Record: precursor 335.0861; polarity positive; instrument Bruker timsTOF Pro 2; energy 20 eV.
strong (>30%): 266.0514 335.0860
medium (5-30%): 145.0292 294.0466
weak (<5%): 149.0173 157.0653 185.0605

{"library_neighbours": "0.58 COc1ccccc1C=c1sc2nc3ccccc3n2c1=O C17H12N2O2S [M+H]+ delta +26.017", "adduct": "[M+H]+", "neutral_mass": "334.0776", "formula": "C19H14N2O2S", "groups": "benzene ring; imidazole; thiazole", "smiles": "C=CCOc1ccccc1C=c1sc2nc3ccccc3n2c1=O"}
